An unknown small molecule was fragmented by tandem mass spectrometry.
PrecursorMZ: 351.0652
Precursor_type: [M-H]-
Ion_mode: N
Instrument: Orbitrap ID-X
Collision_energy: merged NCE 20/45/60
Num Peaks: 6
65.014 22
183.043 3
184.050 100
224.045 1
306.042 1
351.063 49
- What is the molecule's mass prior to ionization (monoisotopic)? 352.0727
- Formula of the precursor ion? C18H12ClN4O2-
- Elemental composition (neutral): C18H13ClN4O2
- Unsaturation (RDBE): 14
- Groups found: ketone; aniline nitrogen; benzene ring; pyrimidine; aryl chloride
- Please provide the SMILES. NC1=C(c2nc(=O)c3ccccc3[nH]2)C(=O)CN1c1ccc(Cl)cc1
